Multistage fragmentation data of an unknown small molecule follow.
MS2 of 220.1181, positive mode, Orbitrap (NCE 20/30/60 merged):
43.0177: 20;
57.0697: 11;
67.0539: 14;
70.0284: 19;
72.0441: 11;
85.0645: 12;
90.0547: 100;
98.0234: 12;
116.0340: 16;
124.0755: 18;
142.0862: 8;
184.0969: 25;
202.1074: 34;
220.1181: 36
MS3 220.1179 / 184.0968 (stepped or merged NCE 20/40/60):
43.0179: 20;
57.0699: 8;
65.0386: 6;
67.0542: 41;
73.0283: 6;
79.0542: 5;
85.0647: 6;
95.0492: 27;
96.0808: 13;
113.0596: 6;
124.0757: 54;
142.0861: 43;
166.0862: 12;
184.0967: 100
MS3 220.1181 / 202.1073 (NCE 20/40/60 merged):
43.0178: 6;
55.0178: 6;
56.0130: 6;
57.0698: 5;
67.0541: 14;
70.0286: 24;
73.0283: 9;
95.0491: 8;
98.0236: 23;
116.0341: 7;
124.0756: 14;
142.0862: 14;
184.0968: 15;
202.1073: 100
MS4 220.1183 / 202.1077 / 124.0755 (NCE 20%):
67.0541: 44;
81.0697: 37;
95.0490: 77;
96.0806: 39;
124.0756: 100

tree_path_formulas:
C9H18NO5+, minus H4O2 gives C9H14NO3+
C9H18NO5+, minus H2O gives C9H16NO4+, minus C2H6O3 gives C7H10NO+
Adduct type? [M+H]+. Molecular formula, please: C9H17NO5. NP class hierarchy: Amino acids and Peptides / Small peptides / Dipeptides. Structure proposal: CC(C)(CO)C(O)C(=O)NCCC(=O)O. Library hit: pantothenic acid.
